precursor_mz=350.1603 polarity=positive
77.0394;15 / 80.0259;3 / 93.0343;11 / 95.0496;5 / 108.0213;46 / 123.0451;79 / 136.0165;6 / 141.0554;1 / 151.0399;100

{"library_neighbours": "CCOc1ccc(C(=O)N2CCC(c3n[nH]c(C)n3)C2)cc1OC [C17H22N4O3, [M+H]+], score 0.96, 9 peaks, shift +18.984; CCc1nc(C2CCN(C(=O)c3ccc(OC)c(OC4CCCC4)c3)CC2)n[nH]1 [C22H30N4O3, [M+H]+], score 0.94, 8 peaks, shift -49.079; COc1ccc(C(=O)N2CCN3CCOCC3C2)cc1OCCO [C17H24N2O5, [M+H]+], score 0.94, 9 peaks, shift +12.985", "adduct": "[M+H]+", "formula": "C18H23NO6", "smiles": "COc1cc(C(=O)N2CCOCC2C(=O)O)ccc1OC1CCCC1", "name": "4-[4-(cyclopentyloxy)-3-methoxybenzoyl]morpholine-3-carboxylic acid", "instrument": "Bruker timsTOF Pro 2", "collision_energy": "60 eV", "ccs": "188.1"}
